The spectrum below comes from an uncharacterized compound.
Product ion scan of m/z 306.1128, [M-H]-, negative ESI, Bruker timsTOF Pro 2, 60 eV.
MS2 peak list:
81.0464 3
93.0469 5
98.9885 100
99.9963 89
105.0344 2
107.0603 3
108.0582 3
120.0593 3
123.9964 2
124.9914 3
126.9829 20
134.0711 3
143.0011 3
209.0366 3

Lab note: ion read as [M-H]-, so M = 306.1128 + 1.0073 = 307.1201 Da.
Mass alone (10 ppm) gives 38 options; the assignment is C14H18ClN5O, error +0.3 ppm, RDBE 8.
Key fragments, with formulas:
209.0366 C9H8ClN3O-, loss of C5H9N2
107.0603 C6H7N2-, loss of C8H10ClN3O
99.9963 C4H3ClN-, loss of C10H14N4O
98.9885 C4H2ClN-, loss of C10H15N4O
Which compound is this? 4-(4-chloro-1H-pyrrole-2-carbonyl)-1-methyl-2-(1-methyl-1H-imidazol-2-yl)piperazine, C14H18ClN5O, SMILES CN1CCN(C(=O)c2cc(Cl)c[nH]2)CC1c1nccn1C.
